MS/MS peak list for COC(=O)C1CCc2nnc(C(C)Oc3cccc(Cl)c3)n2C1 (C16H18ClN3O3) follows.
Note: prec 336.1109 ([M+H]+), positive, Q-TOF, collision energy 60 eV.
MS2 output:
BEGIN PEAKS
78.0341; 3
95.0612; 3
122.0721; 3 (C6H8N3+)
134.0716; 3 (C7H8N3+)
135.0799; 6
148.0877; 30 (C8H10N3+)
150.1034; 100 (C8H12N3+)
176.0826; 15 (C9H10N3O+)
208.1090; 74
END PEAKS
